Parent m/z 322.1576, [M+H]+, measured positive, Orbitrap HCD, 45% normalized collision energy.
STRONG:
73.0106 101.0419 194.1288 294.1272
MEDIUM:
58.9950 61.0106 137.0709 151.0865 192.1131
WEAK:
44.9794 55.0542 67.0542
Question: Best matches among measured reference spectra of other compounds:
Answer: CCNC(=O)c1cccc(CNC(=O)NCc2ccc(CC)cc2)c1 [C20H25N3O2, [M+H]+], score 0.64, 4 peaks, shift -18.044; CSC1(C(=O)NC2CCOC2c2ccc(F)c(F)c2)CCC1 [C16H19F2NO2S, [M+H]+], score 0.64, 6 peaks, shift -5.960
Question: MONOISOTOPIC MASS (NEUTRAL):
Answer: 321.1511
Question: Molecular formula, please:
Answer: C16H23N3O2S
Question: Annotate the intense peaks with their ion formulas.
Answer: 294.1272 C14H20N3O2S+, 194.1288 C10H16N3O+, 137.0709 C7H9N2O+, 101.0419 C5H9S+, 73.0106 C3H5S+
Question: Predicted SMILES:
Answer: COc1cncc(N2CCN(C(=O)C3(SC)CCC3)CC2)c1
